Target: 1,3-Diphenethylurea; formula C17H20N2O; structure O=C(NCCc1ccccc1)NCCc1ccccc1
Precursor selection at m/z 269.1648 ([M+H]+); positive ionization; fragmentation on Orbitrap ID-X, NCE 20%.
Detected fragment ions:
105.0694 [100][C8H9+] 122.0959 [79][C8H12N+] 269.1649 [43][C17H21N2O+]
